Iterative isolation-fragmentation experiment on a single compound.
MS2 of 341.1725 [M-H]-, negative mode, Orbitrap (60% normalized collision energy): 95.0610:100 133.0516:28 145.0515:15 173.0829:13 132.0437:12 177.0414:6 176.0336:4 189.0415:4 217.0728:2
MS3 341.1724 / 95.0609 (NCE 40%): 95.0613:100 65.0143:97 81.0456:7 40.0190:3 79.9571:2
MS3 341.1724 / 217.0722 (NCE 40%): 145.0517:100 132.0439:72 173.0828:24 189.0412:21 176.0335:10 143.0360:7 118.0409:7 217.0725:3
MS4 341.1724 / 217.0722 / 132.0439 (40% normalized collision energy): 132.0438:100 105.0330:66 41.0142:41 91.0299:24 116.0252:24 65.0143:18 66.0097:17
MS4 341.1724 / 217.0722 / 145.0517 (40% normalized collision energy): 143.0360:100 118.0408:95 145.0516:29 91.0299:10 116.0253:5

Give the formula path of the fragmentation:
C17H21N6O2-, minus C12H14N4O2 gives C5H7N2-
C17H21N6O2-, minus C7H12N2 gives C10H9N4O2-, minus C4H5O2 gives C6H4N4-
C17H21N6O2-, minus C7H12N2 gives C10H9N4O2-, minus C3H4O2 gives C7H5N4-
1. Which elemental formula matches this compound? C17H22N6O2
2. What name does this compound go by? 2-{[3-(3,5-dimethyl-1H-pyrazol-1-yl)propyl]amino}-3-ethyl-3H-imidazo[4,5-b]pyridine-6-carboxylic acid
3. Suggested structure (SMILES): OC(=O)c1cnc2c(c1)nc(NCCCn1nc(C)cc1C)n2CC
